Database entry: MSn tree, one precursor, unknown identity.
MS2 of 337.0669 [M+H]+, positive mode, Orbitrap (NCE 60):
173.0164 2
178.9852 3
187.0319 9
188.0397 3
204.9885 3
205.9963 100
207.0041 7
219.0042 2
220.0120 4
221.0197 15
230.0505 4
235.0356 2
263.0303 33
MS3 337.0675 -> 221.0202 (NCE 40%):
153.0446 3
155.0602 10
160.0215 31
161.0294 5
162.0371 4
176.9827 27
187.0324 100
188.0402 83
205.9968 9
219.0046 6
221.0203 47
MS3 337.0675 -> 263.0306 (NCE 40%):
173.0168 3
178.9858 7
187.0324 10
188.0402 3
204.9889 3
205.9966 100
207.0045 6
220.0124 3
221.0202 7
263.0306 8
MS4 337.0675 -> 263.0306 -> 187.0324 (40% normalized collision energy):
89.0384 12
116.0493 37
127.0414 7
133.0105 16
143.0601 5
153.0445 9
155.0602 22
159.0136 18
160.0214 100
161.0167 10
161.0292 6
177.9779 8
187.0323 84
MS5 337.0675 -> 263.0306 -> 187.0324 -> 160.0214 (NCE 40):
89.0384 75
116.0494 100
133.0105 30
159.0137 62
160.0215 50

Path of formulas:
C15H17N2O3S2+ -(C5H8O3)-> C10H9N2S2+
C15H17N2O3S2+ -(C3H6O2)-> C12H11N2OS2+ -(C2H4OS)-> C10H7N2S+ -(CHN)-> C9H6NS+
Question: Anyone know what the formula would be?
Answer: C15H16N2O3S2
Question: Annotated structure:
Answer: CCOC(=O)C1CCc2sc3ncnc(SCC(C)=O)c3c21
